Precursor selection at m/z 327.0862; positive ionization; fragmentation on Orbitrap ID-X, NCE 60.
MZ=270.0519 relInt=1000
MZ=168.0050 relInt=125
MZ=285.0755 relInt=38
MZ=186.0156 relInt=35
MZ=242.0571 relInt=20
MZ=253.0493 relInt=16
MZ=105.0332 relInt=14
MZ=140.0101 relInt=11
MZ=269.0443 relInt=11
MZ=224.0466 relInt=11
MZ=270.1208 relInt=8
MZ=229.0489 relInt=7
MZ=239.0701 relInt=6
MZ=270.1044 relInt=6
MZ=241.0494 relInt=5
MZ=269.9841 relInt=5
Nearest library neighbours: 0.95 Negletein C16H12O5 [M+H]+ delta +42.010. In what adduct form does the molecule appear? [M+H]+. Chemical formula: C18H14O6. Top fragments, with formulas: 285.0755 C16H13O5+, 270.0519 C15H10O5+. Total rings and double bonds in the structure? 12. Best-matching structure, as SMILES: COc1c(OC(C)=O)cc(O)c2c(=O)cc(-c3ccccc3)oc12.
